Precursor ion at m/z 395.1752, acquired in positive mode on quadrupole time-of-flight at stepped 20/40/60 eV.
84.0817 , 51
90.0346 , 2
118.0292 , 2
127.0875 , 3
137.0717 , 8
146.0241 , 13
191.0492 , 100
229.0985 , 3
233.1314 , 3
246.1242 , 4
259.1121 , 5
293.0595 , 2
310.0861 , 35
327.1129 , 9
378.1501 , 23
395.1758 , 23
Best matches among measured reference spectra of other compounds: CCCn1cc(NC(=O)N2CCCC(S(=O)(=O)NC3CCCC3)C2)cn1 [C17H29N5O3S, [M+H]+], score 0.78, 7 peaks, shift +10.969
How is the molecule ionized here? [M+H]+
Which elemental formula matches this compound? C18H26N4O4S
Which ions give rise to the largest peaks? 378.1501 C18H24N3O4S+, 310.0861 C13H16N3O4S+, 84.0817 C5H10N+
Which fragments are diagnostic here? 84.0817 = tetrahydropyridinium (piperidine type)
Structural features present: amide, sulfonamide, urea, benzene ring, piperidine
Resolved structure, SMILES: NC(=O)c1cccc(NC(=O)N2CCCC(S(=O)(=O)NC3CCCC3)C2)c1
